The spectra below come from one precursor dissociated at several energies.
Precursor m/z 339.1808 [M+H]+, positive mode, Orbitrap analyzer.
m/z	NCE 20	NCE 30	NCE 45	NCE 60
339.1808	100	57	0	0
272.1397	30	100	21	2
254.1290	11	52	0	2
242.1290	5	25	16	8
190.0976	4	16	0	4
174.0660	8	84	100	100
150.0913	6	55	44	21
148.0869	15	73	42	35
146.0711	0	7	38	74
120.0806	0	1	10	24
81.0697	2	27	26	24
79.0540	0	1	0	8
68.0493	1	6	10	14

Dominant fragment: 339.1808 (C19H23N4O2+) at low energy, 174.0660 (C9H8N3O+) at high energy.
Predicted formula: C19H22N4O2. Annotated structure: Cc1nc2ccc(NC(=O)CC3(n4cccc4)CCOCC3)cc2[nH]1.
